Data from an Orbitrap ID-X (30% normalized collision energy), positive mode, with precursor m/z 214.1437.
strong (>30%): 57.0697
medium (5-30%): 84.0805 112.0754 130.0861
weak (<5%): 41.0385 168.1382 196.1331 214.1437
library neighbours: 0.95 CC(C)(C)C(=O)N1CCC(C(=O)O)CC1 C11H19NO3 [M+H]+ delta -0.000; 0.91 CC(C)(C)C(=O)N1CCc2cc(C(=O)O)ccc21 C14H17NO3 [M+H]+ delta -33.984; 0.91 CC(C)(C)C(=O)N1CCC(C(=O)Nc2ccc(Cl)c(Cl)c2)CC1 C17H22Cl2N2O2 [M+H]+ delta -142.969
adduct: [M+H]+
candidate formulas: C11H19NO3 (-0.3 ppm)
formula: C11H19NO3
fragments: 130.0861 C6H12NO2+, 112.0754 C6H10NO+, 84.0805 C5H10N+, 57.0697 C4H9+
diagnostic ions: 84.0805 = tetrahydropyridinium (piperidine type); 57.0697 = butyl cation
rdbe: 3
smiles: CC(C)(C)C(=O)N1CCCC(C(=O)O)C1
name: 1-(2,2-dimethylpropanoyl)piperidine-3-carboxylic acid
